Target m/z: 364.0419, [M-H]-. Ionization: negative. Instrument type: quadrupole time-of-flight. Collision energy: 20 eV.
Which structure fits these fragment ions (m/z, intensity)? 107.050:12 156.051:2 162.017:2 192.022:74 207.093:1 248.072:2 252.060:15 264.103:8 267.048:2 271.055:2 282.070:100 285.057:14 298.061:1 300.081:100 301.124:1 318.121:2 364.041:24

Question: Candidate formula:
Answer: C17H16ClNO4S
Question: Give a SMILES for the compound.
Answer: COc1cccc(C(=O)N(C)C2CS(=O)(=O)c3ccc(Cl)cc32)c1
